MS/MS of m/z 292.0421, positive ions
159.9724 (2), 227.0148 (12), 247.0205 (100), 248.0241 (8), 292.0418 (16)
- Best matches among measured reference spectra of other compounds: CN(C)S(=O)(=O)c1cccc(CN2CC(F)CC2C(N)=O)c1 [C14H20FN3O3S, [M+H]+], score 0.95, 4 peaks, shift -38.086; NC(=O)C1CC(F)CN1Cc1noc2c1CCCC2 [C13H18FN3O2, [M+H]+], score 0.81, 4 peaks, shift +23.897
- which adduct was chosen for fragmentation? [M+H]+
- Give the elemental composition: C11H12Cl2FN3O
- What's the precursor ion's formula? C11H13Cl2FN3O+
- What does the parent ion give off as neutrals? CH3NO (formamide (or NH3 + CO)) to 247.0205
- Rings/DBs: 6
- Groups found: amide, tertiary amine, pyridine, pyrrolidine, aryl chloride
- Assigned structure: NC(=O)C1CC(F)CN1Cc1ncc(Cl)cc1Cl
- Instrument: Bruker timsTOF Pro 2
- CE: 20 eV
- CCS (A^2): 159.7
